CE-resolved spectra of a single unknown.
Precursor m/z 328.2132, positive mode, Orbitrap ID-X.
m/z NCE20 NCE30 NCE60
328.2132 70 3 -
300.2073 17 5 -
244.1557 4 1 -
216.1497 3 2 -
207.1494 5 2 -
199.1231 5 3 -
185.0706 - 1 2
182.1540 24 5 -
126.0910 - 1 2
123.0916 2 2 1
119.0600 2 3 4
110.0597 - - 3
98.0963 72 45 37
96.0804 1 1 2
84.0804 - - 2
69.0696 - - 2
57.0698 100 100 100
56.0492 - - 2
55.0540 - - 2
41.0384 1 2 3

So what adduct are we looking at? [M+H]+. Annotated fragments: 182.1540 C11H20NO+; 98.0963 C6H12N+; 57.0698 C4H9+. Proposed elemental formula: C18H25N5O. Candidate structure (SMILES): c1(-c2ccccn2)cn(CC2CCN(C(=O)C(C)(C)C)CC2)nn1.
